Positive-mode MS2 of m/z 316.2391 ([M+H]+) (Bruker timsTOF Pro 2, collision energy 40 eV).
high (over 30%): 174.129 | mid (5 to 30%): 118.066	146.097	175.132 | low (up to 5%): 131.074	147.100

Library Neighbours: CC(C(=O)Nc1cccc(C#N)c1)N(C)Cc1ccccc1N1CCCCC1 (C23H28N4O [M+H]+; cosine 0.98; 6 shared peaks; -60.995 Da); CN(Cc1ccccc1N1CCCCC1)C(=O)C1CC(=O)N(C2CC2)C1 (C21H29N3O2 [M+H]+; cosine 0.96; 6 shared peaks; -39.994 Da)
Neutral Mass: 315.2311
Candidate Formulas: C16H30FN3O2 (-1.2 ppm), C19H29N3O (+2.4 ppm), C17H34NO2P (-2.8 ppm), C9H27F2N9O (+3.7 ppm), C12H26FN9 (+7.3 ppm); 8 CHNOPSFCl formulas within 10 ppm
Formula: C19H29N3O
Precursor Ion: C19H30N3O+
Fragments: 174.129 C12H16N+; 146.097 C10H12N+; 118.066 C8H8N+
Rdbe: 7
Smiles: CN(Cc1ccccc1N1CCCCC1)C(=O)NC1CCCC1
